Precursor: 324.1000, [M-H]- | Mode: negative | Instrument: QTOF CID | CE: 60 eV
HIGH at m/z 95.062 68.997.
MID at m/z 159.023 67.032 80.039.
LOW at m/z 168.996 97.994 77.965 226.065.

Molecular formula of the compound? C12H18F3N3O2S
Q: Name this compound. N-(1-cyclopentyl-2,2,2-trifluoroethyl)-1-ethyl-1H-pyrazole-4-sulfonamide
Output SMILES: CCn1cc(S(=O)(=O)NC(C2CCCC2)C(F)(F)F)cn1
